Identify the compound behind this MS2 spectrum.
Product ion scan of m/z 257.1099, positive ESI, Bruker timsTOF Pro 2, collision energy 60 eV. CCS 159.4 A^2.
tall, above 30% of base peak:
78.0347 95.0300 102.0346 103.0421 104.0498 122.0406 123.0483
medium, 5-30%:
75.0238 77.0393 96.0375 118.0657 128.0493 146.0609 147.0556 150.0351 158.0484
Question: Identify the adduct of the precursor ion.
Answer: [M+H]+
Question: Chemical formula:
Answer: C12H14F2N2O2
Question: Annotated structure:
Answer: CC(F)(F)c1ccc(C(=O)NC2CC(O)C2)cn1
